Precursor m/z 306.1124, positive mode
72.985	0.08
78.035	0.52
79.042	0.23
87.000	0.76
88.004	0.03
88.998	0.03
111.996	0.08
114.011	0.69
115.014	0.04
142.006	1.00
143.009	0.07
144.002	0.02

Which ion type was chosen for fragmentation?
[M+H]+
MolecularFormula:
C14H16ClN5O
Identify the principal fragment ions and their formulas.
142.006 C6H5ClNO+; 114.011 C5H5ClN+; 111.996 C5H3ClN+; 79.042 C5H5N+; 78.035 C5H4N+
In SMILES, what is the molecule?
Cn1cc(Cl)cc1C(=O)N1CCN(c2ncccn2)CC1
Identified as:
2-[4-(4-chloro-1-methyl-1H-pyrrole-2-carbonyl)piperazin-1-yl]pyrimidine
MS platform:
Bruker timsTOF Pro 2
Energy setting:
60 eV
